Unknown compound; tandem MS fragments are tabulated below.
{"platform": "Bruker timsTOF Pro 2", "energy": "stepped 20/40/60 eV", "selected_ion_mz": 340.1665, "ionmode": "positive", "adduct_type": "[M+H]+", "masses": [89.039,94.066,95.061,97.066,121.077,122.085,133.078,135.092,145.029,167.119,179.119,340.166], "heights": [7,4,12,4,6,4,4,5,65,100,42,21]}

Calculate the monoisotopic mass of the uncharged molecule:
339.1583
The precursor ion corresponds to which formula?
C19H22N3O3+
Major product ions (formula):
179.119 C10H15N2O+; 167.119 C9H15N2O+; 145.029 C9H5O2+; 95.061 C5H7N2+; 89.039 C7H5+
Annotation, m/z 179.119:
C10H15N2O+
m/z 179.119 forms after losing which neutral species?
C9H7NO2
Top-ranked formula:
C19H21N3O3
Double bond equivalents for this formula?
11
Substructures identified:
amide; benzene ring; furan; pyrazole
Predicted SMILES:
Cn1nccc1C1OCCCC1CNC(=O)c1coc2ccccc12
Can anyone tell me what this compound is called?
rac-N-{[(2R,3S)-2-(1-methyl-1H-pyrazol-5-yl)oxan-3-yl]methyl}-1-benzofuran-3-carboxamide
